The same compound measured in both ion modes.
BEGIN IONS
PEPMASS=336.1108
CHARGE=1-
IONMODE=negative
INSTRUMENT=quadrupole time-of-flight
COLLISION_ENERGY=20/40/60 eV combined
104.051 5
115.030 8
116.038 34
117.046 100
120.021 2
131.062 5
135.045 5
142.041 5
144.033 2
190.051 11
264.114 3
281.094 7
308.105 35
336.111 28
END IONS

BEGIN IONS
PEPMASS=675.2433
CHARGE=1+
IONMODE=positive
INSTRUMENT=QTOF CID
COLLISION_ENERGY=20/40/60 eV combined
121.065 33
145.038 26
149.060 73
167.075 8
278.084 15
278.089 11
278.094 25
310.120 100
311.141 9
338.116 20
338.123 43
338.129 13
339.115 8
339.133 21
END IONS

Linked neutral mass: 337.1181 from 336.1108 as [M-H]-, 337.1180 from 675.2433 as [2M+H]+
Formula	C17H15N5O3
Fragments	from the [2M+H]+ precursor, 121.065 C8H9O+
Smiles	c1cc(C(=O)OC)ccc1CNC(=O)c1ccc(-n2cnnn2)cc1
